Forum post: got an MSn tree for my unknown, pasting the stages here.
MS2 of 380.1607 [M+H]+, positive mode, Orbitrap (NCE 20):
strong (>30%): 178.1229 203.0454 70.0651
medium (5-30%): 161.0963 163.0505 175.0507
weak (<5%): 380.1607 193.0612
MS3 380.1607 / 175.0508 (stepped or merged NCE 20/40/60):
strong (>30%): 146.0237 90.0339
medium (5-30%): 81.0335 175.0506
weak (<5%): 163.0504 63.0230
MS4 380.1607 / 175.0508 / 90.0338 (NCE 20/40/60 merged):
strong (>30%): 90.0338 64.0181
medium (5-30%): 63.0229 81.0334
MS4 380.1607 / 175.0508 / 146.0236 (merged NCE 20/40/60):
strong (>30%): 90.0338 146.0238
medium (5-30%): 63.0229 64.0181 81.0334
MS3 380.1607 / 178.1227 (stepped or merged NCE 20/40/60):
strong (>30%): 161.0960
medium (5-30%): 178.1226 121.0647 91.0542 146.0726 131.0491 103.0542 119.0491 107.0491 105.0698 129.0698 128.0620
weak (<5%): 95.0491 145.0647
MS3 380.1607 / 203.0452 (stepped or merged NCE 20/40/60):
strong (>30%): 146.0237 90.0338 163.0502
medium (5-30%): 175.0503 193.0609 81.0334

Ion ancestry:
C21H22N3O4+, minus C12H15NO2 gives C9H7N2O2+, minus C3H3NO2 gives C6H4N+
C21H22N3O4+, minus C12H15NO2 gives C9H7N2O2+, minus CH3N gives C8H4NO2+
C21H22N3O4+, minus C10H6N2O3 gives C11H16NO+
C21H22N3O4+, minus C11H15NO gives C10H7N2O3+
FORMULA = C21H21N3O4
SMILES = COc1ccc(C2CCCN2C(=O)Cn2c(=O)[nH]c3ccccc3c2=O)cc1
